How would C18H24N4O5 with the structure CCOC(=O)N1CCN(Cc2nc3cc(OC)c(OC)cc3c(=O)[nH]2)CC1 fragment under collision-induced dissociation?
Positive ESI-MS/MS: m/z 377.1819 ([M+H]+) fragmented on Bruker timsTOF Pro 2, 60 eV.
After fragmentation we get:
strong (>30%): 70.065 [C4H8N+] 97.077 [C5H9N2+] 99.092 [C5H11N2+] 142.074 [C6H10N2O2+] 143.082 [C6H11N2O2+] 171.113 [C8H15N2O2+] 192.066
medium (5-30%): 83.060 [C4H7N2+] 84.069 [C4H8N2+] 88.039 [C3H6NO2+] 98.084 [C5H10N2+] 125.072 [C6H9N2O+] 134.060 147.032 148.039 174.042 [C9H6N2O2+] 189.066 [C10H9N2O2+] 190.050 [C10H8NO3+] 191.049 219.076 [C11H11N2O3+]
